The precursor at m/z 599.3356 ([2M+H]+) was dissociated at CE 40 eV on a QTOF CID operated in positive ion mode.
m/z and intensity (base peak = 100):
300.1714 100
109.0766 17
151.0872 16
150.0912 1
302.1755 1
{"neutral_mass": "299.1634", "precursor_ion": "C34H43N6O4+", "formula": "C17H21N3O2", "smiles": "Cc1c(CCC(=O)N2c3ccccc3OCC2C)cnn1C"}
